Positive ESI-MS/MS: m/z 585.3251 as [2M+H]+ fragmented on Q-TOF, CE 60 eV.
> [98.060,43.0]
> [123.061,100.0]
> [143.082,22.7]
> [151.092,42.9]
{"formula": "C16H21FN2O2", "precursor_ion": "C32H43F2N4O4+", "smiles": "CCC(NC(=O)C1CCCC(=O)N1)c1ccc(C)c(F)c1"}
